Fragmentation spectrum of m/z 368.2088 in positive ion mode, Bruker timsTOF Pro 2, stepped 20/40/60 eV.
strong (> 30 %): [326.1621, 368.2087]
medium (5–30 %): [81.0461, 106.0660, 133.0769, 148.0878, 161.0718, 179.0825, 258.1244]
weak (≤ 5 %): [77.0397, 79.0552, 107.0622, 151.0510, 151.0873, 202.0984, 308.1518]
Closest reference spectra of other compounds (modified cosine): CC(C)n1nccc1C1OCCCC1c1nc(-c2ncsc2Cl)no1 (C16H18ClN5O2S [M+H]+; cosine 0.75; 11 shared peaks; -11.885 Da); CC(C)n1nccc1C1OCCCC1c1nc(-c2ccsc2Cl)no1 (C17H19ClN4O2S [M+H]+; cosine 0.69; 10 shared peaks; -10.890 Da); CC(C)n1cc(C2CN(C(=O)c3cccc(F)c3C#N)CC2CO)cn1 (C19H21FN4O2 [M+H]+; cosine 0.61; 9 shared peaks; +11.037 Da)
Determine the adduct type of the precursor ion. [M+H]+
What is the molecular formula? C20H25N5O2
What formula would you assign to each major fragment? 326.1621 C17H20N5O2+; 148.0878 C8H10N3+; 133.0769 C8H9N2+; 106.0660 C7H8N+; 81.0461 C4H5N2+
Losses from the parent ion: C3H6 (propene) to 326.1621
So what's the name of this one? 2,3-dimethyl-6-{5-[(2R,3R)-2-[1-(propan-2-yl)-1H-pyrazol-5-yl]oxan-3-yl]-1,2,4-oxadiazol-3-yl}pyridine
SMILES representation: Cc1ccc(-c2noc(C3CCCOC3c3ccnn3C(C)C)n2)nc1C
